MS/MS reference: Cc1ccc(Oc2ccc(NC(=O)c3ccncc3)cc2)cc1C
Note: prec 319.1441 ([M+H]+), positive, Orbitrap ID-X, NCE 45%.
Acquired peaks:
319.1439 ... 0.58 [C20H19N2O2+]
291.1492 ... 0.10 [C19H19N2O+]
213.1148 ... 0.51 [C14H15NO+]
199.0864 ... 0.06 [C12H11N2O+]
198.0786 ... 0.06 [C12H10N2O+]
197.0711 ... 0.04 [C12H9N2O+]
170.0836 ... 0.05 [C11H10N2+]
169.0759 ... 0.04 [C11H9N2+]
121.0646 ... 0.20 [C8H9O+]
111.0313 ... 0.08
107.0365 ... 0.06 [C6H5NO+]
106.0286 ... 0.83 [C6H4NO+]
96.0442 ... 0.16
93.0697 ... 0.04 [C7H9+]
91.0542 ... 0.03 [C7H7+]
80.0493 ... 0.11 [C5H6N+]
79.0415 ... 1.00 [C5H5N+]
78.0336 ... 0.09 [C5H4N+]
